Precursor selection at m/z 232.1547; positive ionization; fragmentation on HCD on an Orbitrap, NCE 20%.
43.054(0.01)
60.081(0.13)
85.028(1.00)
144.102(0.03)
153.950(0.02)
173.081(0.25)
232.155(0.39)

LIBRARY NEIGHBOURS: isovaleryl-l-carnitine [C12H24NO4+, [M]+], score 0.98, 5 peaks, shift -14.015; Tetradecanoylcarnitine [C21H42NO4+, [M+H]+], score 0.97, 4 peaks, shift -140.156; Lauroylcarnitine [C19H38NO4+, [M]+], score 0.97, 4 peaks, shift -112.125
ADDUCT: [M]+
FORMULA: C11H22NO4+
FRAGMENTS: 173.081 C8H13O4+; 85.028 C4H5O2+; 60.081 C3H10N+
SMILES: CC(C)C(=O)OC(CC(=O)O)C[N+](C)(C)C
NAME: Isobutyryl-L-carnitine
